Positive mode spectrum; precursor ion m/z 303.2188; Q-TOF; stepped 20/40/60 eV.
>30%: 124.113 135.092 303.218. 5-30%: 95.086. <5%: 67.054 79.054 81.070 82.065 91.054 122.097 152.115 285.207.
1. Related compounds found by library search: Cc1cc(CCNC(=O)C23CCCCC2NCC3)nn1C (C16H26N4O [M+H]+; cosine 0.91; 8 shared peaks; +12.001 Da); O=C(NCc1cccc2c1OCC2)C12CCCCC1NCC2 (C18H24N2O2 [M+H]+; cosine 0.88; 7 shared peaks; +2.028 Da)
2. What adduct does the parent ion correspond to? [M+H]+
3. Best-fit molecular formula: C17H26N4O
4. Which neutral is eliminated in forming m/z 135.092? C9H16N2O
5. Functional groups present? amide; secondary amine; pyrrolidine; pyrazole
6. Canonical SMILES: Cn1nc(CNC(=O)C23CCCCC2NCC3)cc1C1CC1
